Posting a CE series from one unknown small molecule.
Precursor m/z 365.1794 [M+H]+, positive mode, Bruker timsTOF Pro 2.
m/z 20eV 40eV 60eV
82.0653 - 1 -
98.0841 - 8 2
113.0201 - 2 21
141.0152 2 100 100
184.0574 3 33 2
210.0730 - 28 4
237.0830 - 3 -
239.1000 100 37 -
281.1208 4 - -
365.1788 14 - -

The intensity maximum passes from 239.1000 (C12H13F2N2O+) at low energy to 141.0152 (C7H3F2O+) at high energy.
{"fragments": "239.1000 C12H13F2N2O+; 210.0730 C11H10F2NO+; 184.0574 C9H8F2NO+; 141.0152 C7H3F2O+; 113.0201 C6H3F2+", "formula": "C18H22F2N4O2", "smiles": "CC(C)Cc1nc(CN2CCN(C(=O)c3cc(F)ccc3F)CC2)no1"}
